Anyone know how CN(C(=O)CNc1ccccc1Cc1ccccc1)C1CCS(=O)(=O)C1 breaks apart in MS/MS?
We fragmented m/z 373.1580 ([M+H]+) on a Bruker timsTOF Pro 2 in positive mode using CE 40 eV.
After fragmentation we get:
91.055 104 C7H7+
118.066 290 C8H8N+
179.086 61 C14H11+
180.085 20
181.089 31
194.097 22 C14H12N+
196.113 999 C14H14N+
